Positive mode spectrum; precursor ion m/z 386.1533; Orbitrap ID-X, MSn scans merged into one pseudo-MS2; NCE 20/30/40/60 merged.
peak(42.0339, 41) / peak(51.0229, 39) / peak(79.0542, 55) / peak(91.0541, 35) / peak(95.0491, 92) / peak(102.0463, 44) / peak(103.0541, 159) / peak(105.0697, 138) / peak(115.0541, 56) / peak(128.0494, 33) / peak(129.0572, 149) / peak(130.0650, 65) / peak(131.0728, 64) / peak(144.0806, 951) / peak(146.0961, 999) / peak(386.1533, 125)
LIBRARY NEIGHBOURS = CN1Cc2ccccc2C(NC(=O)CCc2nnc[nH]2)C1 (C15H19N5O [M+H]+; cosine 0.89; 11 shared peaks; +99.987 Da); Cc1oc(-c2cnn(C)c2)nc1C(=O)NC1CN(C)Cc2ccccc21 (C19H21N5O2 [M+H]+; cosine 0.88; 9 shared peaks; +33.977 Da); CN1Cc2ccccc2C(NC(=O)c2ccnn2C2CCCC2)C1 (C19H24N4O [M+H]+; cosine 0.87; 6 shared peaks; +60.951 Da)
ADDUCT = [M+H]+
FORMULA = C20H23N3O3S
FRAGMENTS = 146.0961 C10H12N+, 144.0806 C10H10N+, 131.0728 C9H9N+, 130.0650 C9H8N+, 129.0572 C9H7N+, 115.0541 C9H7+, 105.0697 C8H9+, 103.0541 C8H7+
SMILES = CN1Cc2ccccc2C(NC(=O)c2cc3c(c(S(N)(=O)=O)c2)CCC3)C1
